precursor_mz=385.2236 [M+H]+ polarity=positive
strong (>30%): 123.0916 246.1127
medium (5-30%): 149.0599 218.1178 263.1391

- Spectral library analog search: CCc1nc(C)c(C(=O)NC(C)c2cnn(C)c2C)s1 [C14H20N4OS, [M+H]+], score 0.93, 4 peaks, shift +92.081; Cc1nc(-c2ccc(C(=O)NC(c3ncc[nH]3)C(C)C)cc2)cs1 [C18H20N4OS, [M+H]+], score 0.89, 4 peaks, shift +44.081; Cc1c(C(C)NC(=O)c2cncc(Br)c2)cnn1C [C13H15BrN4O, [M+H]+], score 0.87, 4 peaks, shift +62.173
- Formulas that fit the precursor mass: C21H28N4O3 (+0.5 ppm), C17H33FO8 (+1.0 ppm), C16H31F3N4OS (-1.9 ppm), C16H28F4N4O2 (+3.9 ppm), C11H29FN10O2S (-4.3 ppm); 29 CHNOPSFCl formulas within 5 ppm
- Molecular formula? C21H28N4O3
- SMILES: CCOc1ccccc1C(=O)N1CCCC1C(=O)NC(C)c1cn(C)nc1C
- Compound: N-[1-(1,3-dimethyl-1H-pyrazol-4-yl)ethyl]-1-(2-ethoxybenzoyl)pyrrolidine-2-carboxamide
- MS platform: Orbitrap ID-X
- CE: 15% (normalized)
